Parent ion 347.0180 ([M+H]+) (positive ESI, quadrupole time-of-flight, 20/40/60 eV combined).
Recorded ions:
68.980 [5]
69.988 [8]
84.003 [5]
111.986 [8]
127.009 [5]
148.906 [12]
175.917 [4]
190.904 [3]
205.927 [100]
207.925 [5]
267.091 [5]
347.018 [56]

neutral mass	346.0099
formula	C11H15BrN4O2S
smiles	CCCCc1nnc(NCc2snc(OC)c2Br)o1
